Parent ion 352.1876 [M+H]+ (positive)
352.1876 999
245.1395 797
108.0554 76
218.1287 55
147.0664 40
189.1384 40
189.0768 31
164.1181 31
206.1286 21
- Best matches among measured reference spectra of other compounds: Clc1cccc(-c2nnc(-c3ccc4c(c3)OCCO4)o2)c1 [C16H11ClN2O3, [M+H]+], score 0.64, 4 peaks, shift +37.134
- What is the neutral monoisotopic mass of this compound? 351.1808
- Which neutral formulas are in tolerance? C18H29N3S2 (+0.1 ppm), C10H22F5N7O (-0.8 ppm), C18H21N7O (-1.2 ppm), C23H23F2N (+1.3 ppm), C20H24F3NO (-1.9 ppm); 18 CHNOPSFCl formulas within 5 ppm
- Formula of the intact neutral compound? C18H21N7O
- Label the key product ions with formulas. 245.1395 C13H17N4O+, 218.1287 C12H16N3O+, 189.0768 C9H9N4O+, 164.1181 C9H14N3+, 147.0664 C7H7N4+
- Putative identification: 3-({IMIDAZO[1,2-A]PYRAZIN-3-YL}AMINO)-1-[4-(PYRIDIN-2-YL)PIPERAZIN-1-YL]PROPAN-1-ONE
- Proposed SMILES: O=C(CCNc1cnc2cnccn12)N1CCN(c2ccccn2)CC1
- MS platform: Orbitrap ID-X
- Collision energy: NCE 20%
